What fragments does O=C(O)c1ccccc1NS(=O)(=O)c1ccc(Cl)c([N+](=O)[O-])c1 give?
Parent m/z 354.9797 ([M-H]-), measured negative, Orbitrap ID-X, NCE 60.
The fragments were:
<peaks>
- 228.0116[134] = C12H6NO2S-
- 216.0214[141]
- 164.0501[140]
- 155.0042[154]
- 153.0579[157]
- 92.0501[958] = C6H6N-
- 91.0423[539] = C6H5N-
- 45.9930[999] = NO2-
</peaks>
